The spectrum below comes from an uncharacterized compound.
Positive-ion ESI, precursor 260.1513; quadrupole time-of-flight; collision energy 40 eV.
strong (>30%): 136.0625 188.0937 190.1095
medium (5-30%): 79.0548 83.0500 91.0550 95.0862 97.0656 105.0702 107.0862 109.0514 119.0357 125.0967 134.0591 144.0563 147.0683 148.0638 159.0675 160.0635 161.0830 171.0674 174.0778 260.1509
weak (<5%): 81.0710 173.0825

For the [M+H]+ case the neutral comes to 260.1513 - 1.0073 = 259.1440 Da.
8 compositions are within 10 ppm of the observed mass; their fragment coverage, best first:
C13H17N5O +2.8 ppm, 100%
C11H22N3O2P -3.6 ppm, 86%
C12H21NO5 +7.9 ppm, 86%
Annotation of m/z 160.0635 as C7H6N5+ requires C13H17N5O; C12H21NO5 cannot supply it.
Best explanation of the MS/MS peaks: C13H17N5O (+2.8 ppm, RDBE 8).
Assigned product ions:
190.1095 C9H12N5+, loss of C4H6O
188.0937 C9H10N5+, loss of C4H8O
136.0625 C5H6N5+, loss of C8H12O
125.0967 C8H13O+, loss of C5H5N5
91.0550 C7H7+, loss of C6H11N5O
Our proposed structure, CC1(C)C(Nc2ncnc3[nH]ncc23)C2CCOC21, matches the formula C13H17N5O.
